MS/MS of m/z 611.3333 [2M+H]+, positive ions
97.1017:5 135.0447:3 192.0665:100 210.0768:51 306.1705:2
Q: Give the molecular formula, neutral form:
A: C17H23NO4
Q: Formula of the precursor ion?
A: C34H47N2O8+
Q: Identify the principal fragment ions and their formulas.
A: 210.0768 C10H12NO4+; 192.0665 C10H10NO3+; 97.1017 C7H13+
Q: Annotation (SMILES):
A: O=C(COC1CCCCC1C)NCc1cccc(C(=O)O)c1
Q: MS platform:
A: Bruker timsTOF Pro 2
Q: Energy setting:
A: 40 eV
Q: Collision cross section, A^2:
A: 248.8
